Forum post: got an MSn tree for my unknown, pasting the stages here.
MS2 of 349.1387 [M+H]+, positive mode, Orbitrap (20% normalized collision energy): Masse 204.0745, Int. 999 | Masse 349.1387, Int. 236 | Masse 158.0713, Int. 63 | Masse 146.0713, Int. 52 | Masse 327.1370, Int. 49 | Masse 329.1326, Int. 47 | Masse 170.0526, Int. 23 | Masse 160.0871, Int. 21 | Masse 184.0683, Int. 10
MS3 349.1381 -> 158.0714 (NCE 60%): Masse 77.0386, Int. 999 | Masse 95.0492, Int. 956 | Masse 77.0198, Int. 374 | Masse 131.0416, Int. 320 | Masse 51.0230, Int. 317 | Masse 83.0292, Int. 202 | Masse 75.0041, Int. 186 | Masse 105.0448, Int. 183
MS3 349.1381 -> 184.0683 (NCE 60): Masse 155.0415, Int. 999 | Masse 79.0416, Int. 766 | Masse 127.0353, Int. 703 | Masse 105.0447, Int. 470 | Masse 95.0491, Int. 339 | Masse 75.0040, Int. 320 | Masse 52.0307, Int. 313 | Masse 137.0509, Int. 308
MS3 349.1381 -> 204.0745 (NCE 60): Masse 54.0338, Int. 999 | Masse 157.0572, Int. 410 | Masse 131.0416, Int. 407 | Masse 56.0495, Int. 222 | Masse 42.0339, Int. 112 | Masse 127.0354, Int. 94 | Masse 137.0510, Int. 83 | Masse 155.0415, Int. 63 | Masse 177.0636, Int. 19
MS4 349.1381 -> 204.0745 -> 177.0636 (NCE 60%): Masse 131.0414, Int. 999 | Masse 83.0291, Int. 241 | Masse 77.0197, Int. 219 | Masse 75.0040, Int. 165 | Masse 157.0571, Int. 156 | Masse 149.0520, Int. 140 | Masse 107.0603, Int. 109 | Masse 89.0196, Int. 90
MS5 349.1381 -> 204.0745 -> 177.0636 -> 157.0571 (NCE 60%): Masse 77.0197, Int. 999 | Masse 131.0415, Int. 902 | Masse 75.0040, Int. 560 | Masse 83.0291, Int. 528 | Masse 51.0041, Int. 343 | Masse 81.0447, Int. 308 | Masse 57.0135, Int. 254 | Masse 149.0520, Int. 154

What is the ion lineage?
C16H16F3N6+ -(C7H8F3N3)-> C9H8N3+
C16H16F3N6+ -(C8H8FN3)-> C8H8F2N3+
C16H16F3N6+ -(C8H7N3)-> C8H9F3N3+ -(CHN)-> C7H8F3N2+ -(FH)-> C7H7F2N2+
FORMULA	C16H15F3N6
SMILES	FC(F)(F)c1cc2n(n1)CCN(Cc1nncn1-c1ccccc1)C2
